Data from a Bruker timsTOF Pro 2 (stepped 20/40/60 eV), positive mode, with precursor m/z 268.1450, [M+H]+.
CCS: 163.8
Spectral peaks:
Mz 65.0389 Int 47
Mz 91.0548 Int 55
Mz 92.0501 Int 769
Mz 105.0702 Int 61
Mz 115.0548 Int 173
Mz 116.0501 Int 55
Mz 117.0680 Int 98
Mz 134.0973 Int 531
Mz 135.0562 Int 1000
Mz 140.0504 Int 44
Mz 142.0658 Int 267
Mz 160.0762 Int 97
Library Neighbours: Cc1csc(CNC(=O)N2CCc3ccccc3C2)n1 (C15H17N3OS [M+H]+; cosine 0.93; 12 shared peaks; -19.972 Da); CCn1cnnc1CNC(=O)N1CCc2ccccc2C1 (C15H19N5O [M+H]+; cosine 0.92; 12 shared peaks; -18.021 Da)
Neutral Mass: 267.1372
Formula: C16H17N3O
Fragments: 142.0658 C10H8N+; 135.0562 C7H7N2O+; 134.0973 C9H12N+; 115.0548 C9H7+; 92.0501 C6H6N+
Diagnostic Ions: 91.0548 = benzyl/tropylium
Smiles: O=C(NCc1ccccn1)N1CCc2ccccc2C1
